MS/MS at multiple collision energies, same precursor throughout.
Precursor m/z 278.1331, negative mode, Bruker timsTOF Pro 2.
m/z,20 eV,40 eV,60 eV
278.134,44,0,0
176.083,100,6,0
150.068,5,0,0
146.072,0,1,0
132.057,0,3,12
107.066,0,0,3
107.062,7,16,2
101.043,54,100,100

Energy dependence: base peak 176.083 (C9H10N3O-) at low CE -> 101.043 (C5H9S-) at high CE.
Question: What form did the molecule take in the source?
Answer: [M-H]-
Question: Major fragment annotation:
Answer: 176.083 C9H10N3O-, 132.057 C7H6N3-, 107.062 C6H7N2-, 101.043 C5H9S-
Question: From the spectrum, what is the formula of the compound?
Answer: C14H21N3OS
Question: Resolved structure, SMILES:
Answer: n1[nH]c(C2CC2)cc1C(=O)NCCSC1CCCC1
